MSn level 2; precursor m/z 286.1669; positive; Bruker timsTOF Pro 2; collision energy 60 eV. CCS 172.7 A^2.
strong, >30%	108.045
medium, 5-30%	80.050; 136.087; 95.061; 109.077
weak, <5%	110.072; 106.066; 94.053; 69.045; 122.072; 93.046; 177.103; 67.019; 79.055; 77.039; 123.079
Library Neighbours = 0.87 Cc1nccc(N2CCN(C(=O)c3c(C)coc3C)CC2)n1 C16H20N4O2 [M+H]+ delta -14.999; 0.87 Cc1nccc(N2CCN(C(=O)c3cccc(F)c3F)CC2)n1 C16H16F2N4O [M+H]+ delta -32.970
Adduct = [M+H]+
Neutral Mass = 285.1590
Candidate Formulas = C15H19N5O (+2.3 ppm), C12H25F2NO2S (+7.8 ppm), C11H25ClFN3O2 (-8.1 ppm); 14 CHNOPSFCl formulas within 10 ppm
Formula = C15H19N5O
Fragments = 136.087 C7H10N3+, 110.072 C5H8N3+, 109.077 C6H9N2+, 108.045 C6H6NO+, 95.061 C5H7N2+, 80.050 C5H6N+
Smiles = Cc1nccc(N2CCN(C(=O)c3cc[nH]c3C)CC2)n1
Name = 2-methyl-4-[4-(2-methyl-1H-pyrrole-3-carbonyl)piperazin-1-yl]pyrimidine
